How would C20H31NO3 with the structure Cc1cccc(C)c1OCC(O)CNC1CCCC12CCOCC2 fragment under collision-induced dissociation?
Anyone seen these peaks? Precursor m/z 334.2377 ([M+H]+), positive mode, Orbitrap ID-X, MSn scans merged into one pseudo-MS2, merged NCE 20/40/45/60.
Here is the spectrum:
+++, above 30% of base peak at m/z 55.0542 [C4H7+], 67.0541 [C5H7+], 93.0697 [C7H9+], 95.0854 [C7H11+], 161.0960 [C11H13O+], 334.2374 [C20H32NO3+].
++, 5-30% at m/z 51.0229 [C4H3+], 56.0494 [C3H6N+], 74.0599 [C3H8NO+], 77.0385 [C6H5+], 79.0541 [C6H7+], 91.0541 [C7H7+], 95.0490 [C6H7O+], 105.0697 [C8H9+], 135.0803 [C9H11O+], 196.1331 [C11H18NO2+].
